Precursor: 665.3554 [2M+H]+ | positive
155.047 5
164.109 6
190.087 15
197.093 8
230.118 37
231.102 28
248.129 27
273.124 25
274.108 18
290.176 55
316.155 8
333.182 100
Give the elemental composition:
C18H24N2O4
Ion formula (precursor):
C36H49N4O8+
Which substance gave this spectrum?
propan-2-yl 6-methyl-2-oxo-4-(4-propoxyphenyl)-1,2,3,4-tetrahydropyrimidine-5-carboxylate
Suggested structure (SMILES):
C1(C)=C(C(=O)OC(C)C)C(c2ccc(OCCC)cc2)NC(=O)N1
Instrument:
Bruker timsTOF Pro 2
Which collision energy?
40 eV
CCS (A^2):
272.2
